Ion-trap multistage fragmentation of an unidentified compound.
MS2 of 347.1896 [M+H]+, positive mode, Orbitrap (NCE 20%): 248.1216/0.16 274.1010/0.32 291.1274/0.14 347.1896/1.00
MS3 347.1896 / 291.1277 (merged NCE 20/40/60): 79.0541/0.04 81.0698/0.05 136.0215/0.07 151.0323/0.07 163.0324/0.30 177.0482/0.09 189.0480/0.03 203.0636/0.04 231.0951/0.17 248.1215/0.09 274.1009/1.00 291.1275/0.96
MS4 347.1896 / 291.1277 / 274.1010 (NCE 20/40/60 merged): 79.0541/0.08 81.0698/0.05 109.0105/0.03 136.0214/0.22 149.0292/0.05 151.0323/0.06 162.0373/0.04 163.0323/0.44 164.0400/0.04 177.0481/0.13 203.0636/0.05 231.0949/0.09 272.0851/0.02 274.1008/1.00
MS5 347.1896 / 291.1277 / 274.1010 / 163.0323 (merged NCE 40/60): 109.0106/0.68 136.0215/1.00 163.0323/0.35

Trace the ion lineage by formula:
C18H27N4OS+, minus C4H8 gives C14H19N4OS+, minus H3N gives C14H16N3OS+, minus C6H9NO gives C8H7N2S+
Molecular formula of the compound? C18H26N4OS. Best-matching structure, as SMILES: CC(C)(C)NC(=O)NCC1CCN(c2nc3ccccc3s2)CC1.
